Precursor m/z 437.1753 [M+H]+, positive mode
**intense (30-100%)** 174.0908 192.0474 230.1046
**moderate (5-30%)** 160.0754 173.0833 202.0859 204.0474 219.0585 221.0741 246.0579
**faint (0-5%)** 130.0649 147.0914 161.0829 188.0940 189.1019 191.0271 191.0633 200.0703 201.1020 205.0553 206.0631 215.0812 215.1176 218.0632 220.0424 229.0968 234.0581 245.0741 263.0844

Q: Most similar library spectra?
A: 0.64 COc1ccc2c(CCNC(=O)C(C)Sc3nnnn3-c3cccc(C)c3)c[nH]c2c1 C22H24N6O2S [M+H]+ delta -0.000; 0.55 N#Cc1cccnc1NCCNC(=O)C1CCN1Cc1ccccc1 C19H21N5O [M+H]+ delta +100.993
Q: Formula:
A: C22H24N6O2S
Q: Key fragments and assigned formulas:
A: 202.0859 C12H12NO2+, 174.0908 C11H12NO+, 160.0754 C10H10NO+
Q: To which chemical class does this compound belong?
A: Azoles / Tetrazoles
Q: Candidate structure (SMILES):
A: CCc1ccccc1-n1nnnc1SCC(=O)NCCc1c[nH]c2cc(OC)ccc12
Q: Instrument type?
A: Orbitrap ID-X
Q: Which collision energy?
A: NCE 30
